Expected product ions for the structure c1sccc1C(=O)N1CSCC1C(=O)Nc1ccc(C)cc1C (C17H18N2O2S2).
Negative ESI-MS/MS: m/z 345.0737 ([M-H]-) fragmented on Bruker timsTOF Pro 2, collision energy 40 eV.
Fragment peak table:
# major
152.018 [C7H6NOS-], 177.997 [C8H4NO2S-], 206.062, 120.082 [C8H10N-]
# moderate
124.022 [C6H6NS-], 82.995 [C4H3S-], 109.010
